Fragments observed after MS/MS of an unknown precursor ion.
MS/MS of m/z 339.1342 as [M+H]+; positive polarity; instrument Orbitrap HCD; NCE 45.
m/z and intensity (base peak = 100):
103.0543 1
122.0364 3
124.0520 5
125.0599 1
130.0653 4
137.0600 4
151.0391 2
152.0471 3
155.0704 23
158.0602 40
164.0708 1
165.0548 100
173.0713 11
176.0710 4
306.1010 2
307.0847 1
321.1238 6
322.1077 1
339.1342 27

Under [M+H]+, neutral M equals 339.1342 - 1.0073 = 338.1269 Da.
Within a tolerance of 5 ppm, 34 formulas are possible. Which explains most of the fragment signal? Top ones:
C19H18N2O4 +0.8 ppm, 100%
C9H16F2N8O4 +2.0 ppm, 97%
C16H19FN2O5 -2.6 ppm, 97%
C13H19N6O3P +3.8 ppm, 95%
Formula C19H18N2O4 matches the most product ion signal (+0.8 ppm, 12 rings plus double bonds).
Reading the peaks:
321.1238 C19H17N2O3+, loss of water (H2O)
176.0710 C10H10NO2+, loss of C9H9NO2
173.0713 C10H9N2O+, loss of C9H10O3
165.0548 C9H9O3+, loss of C10H10N2O
158.0602 C10H8NO+, loss of C9H11NO3
137.0600 C8H9O2+, loss of C11H10N2O2
130.0653 C9H8N+, loss of C10H11NO4
124.0520 C7H8O2+, loss of C12H11N2O2
122.0364 C7H6O2+, loss of C12H13N2O2
These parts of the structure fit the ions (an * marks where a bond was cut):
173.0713 *NCc1cncc(-c2ccco2)c1
165.0548 *C(=O)c1cc(OC)cc(OC)c1
158.0602 *Cc1cncc(-c2ccco2)c1
137.0600 *c1cc(OC)cc(OC)c1
The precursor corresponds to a C19H18N2O4 species with structure COc1cc(OC)cc(C(=O)NCc2cncc(-c3ccco3)c2)c1.
Heads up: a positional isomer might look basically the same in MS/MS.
